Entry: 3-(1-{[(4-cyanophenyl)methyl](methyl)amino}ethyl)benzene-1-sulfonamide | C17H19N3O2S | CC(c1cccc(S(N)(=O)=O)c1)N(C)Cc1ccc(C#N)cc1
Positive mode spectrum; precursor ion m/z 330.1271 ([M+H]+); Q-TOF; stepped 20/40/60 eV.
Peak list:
m/z	norm. int.	annotation
184.0434	100	C8H10NO2S+
103.0547	44	C8H7+
116.0499	38	C8H6N+
147.0922	38	C9H11N2+
104.0615	29	C8H8+
105.0696	16	C8H9+
77.0387	15	C6H5+
79.9802	13	H2NO2S+
167.0166	10	C8H7O2S+
120.0812	9	C8H10N+
186.0405	7
330.1272	6	C17H20N3O2S+
89.0386	4	C7H5+
106.0685	3
121.0654	3
91.0545	3	C7H7+
Collision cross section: 183.7
